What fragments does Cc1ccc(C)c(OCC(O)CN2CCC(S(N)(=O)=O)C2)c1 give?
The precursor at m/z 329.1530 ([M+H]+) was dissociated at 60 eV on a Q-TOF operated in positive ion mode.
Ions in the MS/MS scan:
<masses>68.0502 70.0654 77.0389 79.0546 80.0499 82.0654 84.0804 86.0605 91.0547 94.0652 103.0546 105.0702 108.0811 109.0886 110.0967 163.0540</masses>
<heights>0.05 0.05 0.21 0.18 0.11 1.00 0.07 0.15 0.11 0.08 0.12 0.45 0.19 0.10 0.10 0.20</heights>
<label>"C4H6N+" "C4H8N+" "C6H5+" "C6H7+" "C5H6N+" "C5H8N+" "C5H10N+" "C4H8NO+" "C7H7+" "C6H8N+" "C8H7+" "C8H9+" "C7H10N+" "C7H11N+" "C7H12N+" ""</label>
Collision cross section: 178.9
